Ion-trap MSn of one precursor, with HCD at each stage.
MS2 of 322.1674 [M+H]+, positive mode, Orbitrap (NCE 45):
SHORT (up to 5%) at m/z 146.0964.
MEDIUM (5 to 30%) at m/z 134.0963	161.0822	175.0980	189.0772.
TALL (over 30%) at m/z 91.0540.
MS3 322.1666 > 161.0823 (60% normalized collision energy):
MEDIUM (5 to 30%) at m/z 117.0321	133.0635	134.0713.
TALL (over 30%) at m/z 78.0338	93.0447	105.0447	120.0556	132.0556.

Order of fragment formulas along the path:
C18H20N5O+ -(C10H11NO)-> C8H9N4+
Q: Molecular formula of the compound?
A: C18H19N5O
Q: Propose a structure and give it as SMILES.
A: Cn1c(N2CCN(Cc3ccccc3)C(=O)C2)nc2cccnc21
